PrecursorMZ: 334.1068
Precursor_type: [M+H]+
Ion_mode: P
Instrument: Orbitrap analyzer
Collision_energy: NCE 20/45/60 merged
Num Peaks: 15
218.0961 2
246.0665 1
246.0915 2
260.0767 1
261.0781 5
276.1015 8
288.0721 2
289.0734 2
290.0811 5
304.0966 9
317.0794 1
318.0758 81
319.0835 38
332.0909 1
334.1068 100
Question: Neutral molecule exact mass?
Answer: 333.1001
Question: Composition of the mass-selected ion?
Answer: C20H16NO4+
Question: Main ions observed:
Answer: 319.0835 C19H13NO4+, 318.0758 C19H12NO4+, 304.0966 C19H14NO3+
Question: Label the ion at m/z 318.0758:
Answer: C19H12NO4+
Question: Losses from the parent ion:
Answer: CH3 (a methyl radical) to 319.0835; CH2O (formaldehyde) to 304.0966
Question: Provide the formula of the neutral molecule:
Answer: C20H15NO4
Question: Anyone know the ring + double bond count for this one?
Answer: 14
Question: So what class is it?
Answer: Alkaloids and derivatives > Benzophenanthridine alkaloids
Question: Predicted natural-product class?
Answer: Alkaloids; Tyrosine alkaloids; Isoquinoline alkaloids
Question: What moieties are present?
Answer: aniline nitrogen; benzene ring
Question: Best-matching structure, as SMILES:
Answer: CN1Cc2c(ccc3c2OCO3)-c2ccc3cc4c(cc3c21)OCO4
Question: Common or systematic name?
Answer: Dihydrosanguinarine
